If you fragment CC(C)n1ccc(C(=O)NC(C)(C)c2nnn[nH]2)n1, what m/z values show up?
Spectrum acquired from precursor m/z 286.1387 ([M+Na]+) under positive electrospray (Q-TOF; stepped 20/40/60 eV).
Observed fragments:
#m/z,I,Ion
95.0238,296,C4H3N2O+
137.0723,297,C7H9N2O+
160.0611,92,
175.0959,46,
176.0804,624,C7H11N3NaO+
194.1285,49,C10H16N3O+
216.1110,999,C10H15N3NaO+
217.1196,59,
231.1222,117,
243.1238,92,
258.1319,829,
286.1403,535,C11H17N7NaO+
